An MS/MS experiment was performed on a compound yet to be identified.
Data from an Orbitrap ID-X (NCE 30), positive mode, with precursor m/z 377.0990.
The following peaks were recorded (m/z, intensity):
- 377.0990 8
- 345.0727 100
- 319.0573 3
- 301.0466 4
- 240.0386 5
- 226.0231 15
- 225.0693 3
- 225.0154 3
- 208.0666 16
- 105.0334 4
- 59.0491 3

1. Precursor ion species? [M+H]+
2. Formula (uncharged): C18H20N2O3S2
3. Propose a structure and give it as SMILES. COCCn1c(SCC(=O)c2ccccc2)nc2c(c1=O)SC(C)C2
